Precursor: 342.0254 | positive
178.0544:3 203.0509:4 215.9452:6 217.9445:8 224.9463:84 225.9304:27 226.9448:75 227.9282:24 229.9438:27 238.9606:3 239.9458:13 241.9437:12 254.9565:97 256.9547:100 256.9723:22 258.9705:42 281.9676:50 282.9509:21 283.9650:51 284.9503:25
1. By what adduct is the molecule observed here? [M+H]+
2. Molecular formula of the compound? C13H13BrFN3O2
3. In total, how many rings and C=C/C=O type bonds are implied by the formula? 8
4. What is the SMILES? CC(C)NC(=O)Cc1nc2cc(F)c(Br)cc2c(=O)[nH]1
5. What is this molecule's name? 2-(6-bromo-7-fluoro-4-oxo-3,4-dihydroquinazolin-2-yl)-N-(propan-2-yl)acetamide
6. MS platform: Bruker timsTOF Pro 2
7. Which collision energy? 40 eV
8. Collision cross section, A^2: 168.4
